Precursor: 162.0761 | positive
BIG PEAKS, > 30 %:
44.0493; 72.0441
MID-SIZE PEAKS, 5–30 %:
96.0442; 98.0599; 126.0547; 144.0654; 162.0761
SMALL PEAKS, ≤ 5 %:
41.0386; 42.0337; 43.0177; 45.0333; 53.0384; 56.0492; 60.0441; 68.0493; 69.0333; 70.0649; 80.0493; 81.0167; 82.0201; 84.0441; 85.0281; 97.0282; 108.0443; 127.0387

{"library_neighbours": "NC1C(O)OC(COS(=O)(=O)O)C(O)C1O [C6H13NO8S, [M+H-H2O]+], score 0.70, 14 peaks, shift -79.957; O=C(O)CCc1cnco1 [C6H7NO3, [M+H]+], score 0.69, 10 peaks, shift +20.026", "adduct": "[M+H-H2O]+", "candidate_formulas": "C6H13NO5 (+0.1 ppm), C7H17NS2 (-4.8 ppm)", "formula": "C6H13NO5", "precursor_ion": "C6H12NO4+", "class": "Organic oxygen compounds > Organooxygen compounds > Carbohydrates and carbohydrate conjugates", "smiles": "NC1C(O)OC(CO)C(O)C1O", "name": "D-Galactosamine", "reported_from": "Escherichia coli", "instrument": "Orbitrap ID-X, MSn scans merged into one pseudo-MS2", "collision_energy": "merged NCE 15/20/40/60"}
